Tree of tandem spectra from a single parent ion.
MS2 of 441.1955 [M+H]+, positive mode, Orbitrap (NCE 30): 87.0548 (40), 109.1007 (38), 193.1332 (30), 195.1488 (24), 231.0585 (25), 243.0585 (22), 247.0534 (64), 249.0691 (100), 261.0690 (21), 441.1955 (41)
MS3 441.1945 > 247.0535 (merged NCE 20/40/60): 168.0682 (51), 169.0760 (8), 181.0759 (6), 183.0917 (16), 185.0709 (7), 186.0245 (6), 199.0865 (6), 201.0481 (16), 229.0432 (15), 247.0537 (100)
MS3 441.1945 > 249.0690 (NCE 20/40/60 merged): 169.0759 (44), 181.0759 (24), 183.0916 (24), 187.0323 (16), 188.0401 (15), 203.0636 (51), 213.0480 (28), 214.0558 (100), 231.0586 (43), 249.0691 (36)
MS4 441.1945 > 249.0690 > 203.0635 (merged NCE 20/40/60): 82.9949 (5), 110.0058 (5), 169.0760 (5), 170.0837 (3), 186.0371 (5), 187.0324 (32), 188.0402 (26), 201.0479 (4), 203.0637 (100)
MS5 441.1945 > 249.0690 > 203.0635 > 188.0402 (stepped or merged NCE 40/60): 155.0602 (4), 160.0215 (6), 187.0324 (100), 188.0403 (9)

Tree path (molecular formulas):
C23H29N4O3S+ -(C11H18N2O)-> C12H11N2O2S+
C23H29N4O3S+ -(C11H16N2O)-> C12H13N2O2S+ -(CH2O2)-> C11H11N2S+ -(CH3)-> C10H8N2S+
Formula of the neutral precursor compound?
C23H28N4O3S
SMILES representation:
c12ncccc1S(=O)(=O)N(CC(=O)NCCC1=CCCCC1)CN2c1ccc(C)cc1
